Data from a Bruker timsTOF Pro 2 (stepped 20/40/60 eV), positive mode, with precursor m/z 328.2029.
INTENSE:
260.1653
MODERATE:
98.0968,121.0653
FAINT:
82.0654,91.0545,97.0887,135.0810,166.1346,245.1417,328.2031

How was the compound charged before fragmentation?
[M+H]+
Predicted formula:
C19H25N3O2
What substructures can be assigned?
amide, methoxy, benzene ring, piperidine, pyrazole
What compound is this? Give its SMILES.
COc1cccc(CCC(=O)N2CCCCC2Cn2cccn2)c1
